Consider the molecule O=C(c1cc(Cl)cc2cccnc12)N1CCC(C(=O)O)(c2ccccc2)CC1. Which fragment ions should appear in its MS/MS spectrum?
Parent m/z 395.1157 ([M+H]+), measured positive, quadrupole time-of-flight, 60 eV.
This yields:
126.035 6 C9H4N+
127.042 18 C9H5N+
128.063 2 C10H8+
162.011 100 C9H5ClN+
190.006 70 C10H5ClNO+
